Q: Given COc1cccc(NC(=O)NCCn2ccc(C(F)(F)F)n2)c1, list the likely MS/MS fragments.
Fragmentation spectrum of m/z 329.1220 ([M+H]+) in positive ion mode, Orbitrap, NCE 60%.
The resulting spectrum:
s >30%: 44.0496 [C2H6N+] / 70.0287 [C3H4NO+] / 109.0522 / 124.0756 [C7H10NO+]. m 5-30%: 92.0494 [C6H6N+] / 94.0651 [C6H8N+] / 135.0318 / 143.0415 [C6H5F2N2+] / 163.0477 [C6H6F3N2+] / 184.0517 / 193.0971 [C10H13N2O2+] / 204.0578.
